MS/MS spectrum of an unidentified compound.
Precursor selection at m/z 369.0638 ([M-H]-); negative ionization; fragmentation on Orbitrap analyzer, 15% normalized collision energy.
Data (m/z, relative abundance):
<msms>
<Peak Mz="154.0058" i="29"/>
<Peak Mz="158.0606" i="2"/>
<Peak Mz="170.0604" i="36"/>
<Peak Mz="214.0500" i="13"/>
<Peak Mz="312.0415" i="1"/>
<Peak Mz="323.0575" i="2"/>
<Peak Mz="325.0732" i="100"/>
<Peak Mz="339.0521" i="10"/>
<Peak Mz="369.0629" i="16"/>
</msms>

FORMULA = C19H15ClN2O4
SMILES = O=C(NC(Cc1cc(=O)[nH]c2ccccc12)C(=O)O)c1ccc(Cl)cc1
NAME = rebamipide
